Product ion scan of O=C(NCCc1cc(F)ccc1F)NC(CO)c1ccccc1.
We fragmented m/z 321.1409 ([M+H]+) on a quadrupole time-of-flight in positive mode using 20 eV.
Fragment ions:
high: [121.0652 [C8H9O+], 201.0839 [C9H11F2N2O+]]
mid: [103.0546 [C8H7+], 120.0812 [C8H10N+], 138.0917 [C8H12NO+], 141.0516 [C8H7F2+], 158.0781 [C8H10F2N+]]
low: [321.1414 [C17H19F2N2O2+]]
CCS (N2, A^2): 170.5
